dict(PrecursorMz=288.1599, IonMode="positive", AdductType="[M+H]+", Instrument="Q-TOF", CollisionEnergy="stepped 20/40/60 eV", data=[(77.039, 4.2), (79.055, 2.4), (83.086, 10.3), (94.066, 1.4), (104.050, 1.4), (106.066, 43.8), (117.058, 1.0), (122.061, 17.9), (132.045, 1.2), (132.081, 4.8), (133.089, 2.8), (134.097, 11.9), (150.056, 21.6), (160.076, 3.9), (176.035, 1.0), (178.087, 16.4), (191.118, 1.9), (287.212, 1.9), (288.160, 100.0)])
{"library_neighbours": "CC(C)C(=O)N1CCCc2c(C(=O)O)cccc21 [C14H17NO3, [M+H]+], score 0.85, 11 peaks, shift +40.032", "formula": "C17H21NO3", "fragments": "178.087 C10H12NO2+, 150.056 C8H8NO2+, 134.097 C9H12N+, 122.061 C7H8NO+, 106.066 C7H8N+", "smiles": "O=C(O)c1cccc2c1CCCN2C(=O)CC1CCCC1"}
